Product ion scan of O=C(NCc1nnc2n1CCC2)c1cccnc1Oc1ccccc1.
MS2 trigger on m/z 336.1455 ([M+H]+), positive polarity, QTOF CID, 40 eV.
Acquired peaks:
{"peak_mz": [110.0715, 115.0545, 122.0715, 139.0980, 142.0657, 170.0604, 198.0554],
 "ab": [0.06, 0.03, 0.13, 0.03, 0.03, 0.09, 1.00],
 "annotation": ["C5H8N3+", "", "C6H8N3+", "C6H11N4+", "C10H8N+", "C11H8NO+", "C12H8NO2+"]}
Ion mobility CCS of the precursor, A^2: 185.0
